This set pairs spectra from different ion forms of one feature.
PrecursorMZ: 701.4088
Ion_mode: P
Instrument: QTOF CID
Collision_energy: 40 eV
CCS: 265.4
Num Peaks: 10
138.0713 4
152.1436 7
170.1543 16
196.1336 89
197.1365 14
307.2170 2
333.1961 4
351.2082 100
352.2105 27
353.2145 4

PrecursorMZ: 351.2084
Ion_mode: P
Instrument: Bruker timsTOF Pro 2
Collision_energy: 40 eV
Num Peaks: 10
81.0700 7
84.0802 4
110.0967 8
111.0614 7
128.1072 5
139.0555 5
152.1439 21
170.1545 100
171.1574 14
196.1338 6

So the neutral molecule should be 350.2008 from 701.4088 as [2M+H]+; 350.2011 from 351.2084 as [M+H]+.
What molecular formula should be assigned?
C19H27FN2O3
Major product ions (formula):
from the [2M+H]+ precursor, 351.2082 C19H28FN2O3+; 196.1336 C11H18NO2+; 170.1543 C10H20NO+; 152.1436 C10H18N+; 138.0713 C8H9FN+
Can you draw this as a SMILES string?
O=C(NCc1ccc(CO)c(F)c1)N1CCC(C2CCCCO2)CC1
